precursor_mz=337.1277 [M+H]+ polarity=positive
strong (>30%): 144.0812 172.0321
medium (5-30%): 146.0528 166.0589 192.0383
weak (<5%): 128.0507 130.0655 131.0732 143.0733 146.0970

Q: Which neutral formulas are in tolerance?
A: C18H19ClF2N2 (-0.2 ppm), C15H22F2O4S (-0.8 ppm), C16H15F3N4O (+1.9 ppm); 68 CHNOPSFCl formulas within 10 ppm
Q: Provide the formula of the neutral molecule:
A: C16H15F3N4O
Q: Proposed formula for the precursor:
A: C16H16F3N4O+
Q: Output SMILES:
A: Cn1nc(C(F)(F)F)cc1NC(=O)Cc1cn(C)c2ccccc12
Q: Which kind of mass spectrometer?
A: Bruker timsTOF Pro 2
Q: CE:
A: 40 eV
Q: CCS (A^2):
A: 175.6
